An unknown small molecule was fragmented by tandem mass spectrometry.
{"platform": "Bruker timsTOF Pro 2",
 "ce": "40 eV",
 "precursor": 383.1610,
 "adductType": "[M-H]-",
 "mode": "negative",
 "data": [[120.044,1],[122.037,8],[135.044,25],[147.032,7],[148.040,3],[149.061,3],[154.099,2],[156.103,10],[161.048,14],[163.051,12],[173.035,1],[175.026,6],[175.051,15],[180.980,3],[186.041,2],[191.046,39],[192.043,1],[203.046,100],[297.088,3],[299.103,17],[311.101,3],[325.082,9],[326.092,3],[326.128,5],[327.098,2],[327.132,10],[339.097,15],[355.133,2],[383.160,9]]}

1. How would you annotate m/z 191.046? C9H7N2O3-
2. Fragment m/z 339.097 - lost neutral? C3H8
3. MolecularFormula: C21H24N2O5
4. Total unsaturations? 11
5. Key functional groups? amide, lactam, benzene ring
6. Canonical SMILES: CCOc1ccc(CCNC(=O)c2ccc3c(c2)OCC(=O)N3)cc1OCC
7. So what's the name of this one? N-[2-(3,4-diethoxyphenyl)ethyl]-3-oxo-3,4-dihydro-2H-1,4-benzoxazine-7-carboxamide
